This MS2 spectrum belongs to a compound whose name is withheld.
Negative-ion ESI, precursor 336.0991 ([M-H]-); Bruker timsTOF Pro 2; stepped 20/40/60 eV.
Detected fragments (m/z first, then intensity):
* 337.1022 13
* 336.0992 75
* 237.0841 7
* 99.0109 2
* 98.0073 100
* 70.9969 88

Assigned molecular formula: C16H17F2N3OS. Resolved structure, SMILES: Cc1ncsc1C(=O)NC1CCN(C)C1c1ccc(F)c(F)c1.
